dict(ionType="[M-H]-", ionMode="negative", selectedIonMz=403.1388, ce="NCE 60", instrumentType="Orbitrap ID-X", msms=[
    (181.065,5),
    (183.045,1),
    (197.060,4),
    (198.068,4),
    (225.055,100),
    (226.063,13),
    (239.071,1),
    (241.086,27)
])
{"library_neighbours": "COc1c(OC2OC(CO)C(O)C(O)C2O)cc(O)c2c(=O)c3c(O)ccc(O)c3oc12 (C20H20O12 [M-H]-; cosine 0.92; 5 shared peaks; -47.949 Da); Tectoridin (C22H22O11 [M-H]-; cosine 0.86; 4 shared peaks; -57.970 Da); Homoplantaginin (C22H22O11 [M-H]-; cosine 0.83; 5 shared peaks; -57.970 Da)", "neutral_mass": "404.1471", "formula": "C21H24O8", "rdbe": "10", "np_class": "Shikimates and Phenylpropanoids > Stilbenoids", "groups": "phenol; alcohol; methoxy; glycoside; benzene ring", "smiles": "c1cc(C=Cc2cc(O)cc(OC)c2)ccc1OC1OC(CO)C(O)C(O)C1O", "name": "Pinostilbenoside", "reported_from": "Pinus sibirica, Pinus sylvestris"}
